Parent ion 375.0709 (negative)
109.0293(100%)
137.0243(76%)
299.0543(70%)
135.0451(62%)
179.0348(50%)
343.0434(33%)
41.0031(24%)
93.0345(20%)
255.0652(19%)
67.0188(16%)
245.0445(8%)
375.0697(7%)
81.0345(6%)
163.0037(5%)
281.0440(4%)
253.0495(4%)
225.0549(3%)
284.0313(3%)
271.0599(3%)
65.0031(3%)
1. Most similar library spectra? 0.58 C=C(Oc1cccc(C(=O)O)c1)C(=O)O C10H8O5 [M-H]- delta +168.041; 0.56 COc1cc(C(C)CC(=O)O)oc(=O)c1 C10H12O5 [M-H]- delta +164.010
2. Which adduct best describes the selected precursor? [M-H]-
3. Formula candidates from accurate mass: C13H16F4O8 (+0.1 ppm), C7H17F5N6O2S2 (+1.9 ppm), C10H17ClF3N6O2P (-2.5 ppm), C18H16O9 (-3.3 ppm), C12H14F2N6O4S (+4.4 ppm); 88 CHNOPSFCl formulas within 5 ppm
4. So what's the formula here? C18H16O9
5. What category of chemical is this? Phenylpropanoids and polyketides / Depsides and depsidones
6. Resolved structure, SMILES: COCc1c(O)c(C(=O)O)c(C)c2c1OC(=O)c1c(C)cc(O)c(O)c1O2
7. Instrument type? Orbitrap ID-X, MSn scans merged into one pseudo-MS2
8. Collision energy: stepped or merged NCE 20/30/40/60
